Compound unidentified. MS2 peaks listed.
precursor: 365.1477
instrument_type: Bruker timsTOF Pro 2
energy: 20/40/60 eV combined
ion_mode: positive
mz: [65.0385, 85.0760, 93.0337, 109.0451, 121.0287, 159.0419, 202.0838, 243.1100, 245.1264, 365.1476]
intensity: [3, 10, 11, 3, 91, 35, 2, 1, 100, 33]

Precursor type [M+H]+; M(neutral) = 365.1477 - 1.0073 = 364.1404 Da.
The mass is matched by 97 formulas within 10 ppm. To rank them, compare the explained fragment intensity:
C12H19F3N8S -0.3 ppm, 100%
C14H17FN8O3 -0.9 ppm, 100%
C19H19F3N2O2 +1.5 ppm, 100%
C16H20F4N2O3 -1.6 ppm, 100%
C13H21FN4O7 +2.7 ppm, 100%
No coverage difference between C19H19F3N2O2 and C12H19F3N8S was observed; formula = C19H19F3N2O2 (+1.5 ppm, RDBE 10).
Given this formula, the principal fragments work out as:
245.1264 C12H16F3N2+, loss of C7H4O2
159.0419 C8H6F3+, loss of C11H14N2O2
121.0287 C7H5O2+, loss of C12H15F3N2
109.0451 C7H6F+, loss of C12H14F2N2O2
93.0337 C6H5O+, loss of C13H15F3N2O
85.0760 C4H9N2+, loss of C15H11F3O2
65.0385 C5H5+, loss of C14H15F3N2O2
Possible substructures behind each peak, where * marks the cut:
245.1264 *N1CCN(Cc2ccc(C(F)(F)F)cc2)CC1
159.0419 *Cc1ccc(C(F)(F)F)cc1
121.0287 *C(=O)c1ccccc1O
93.0337 *c1ccccc1O
Everything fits O=C(c1ccccc1O)N1CCN(Cc2ccc(C(F)(F)F)cc2)CC1, a C19H19F3N2O2 molecule.
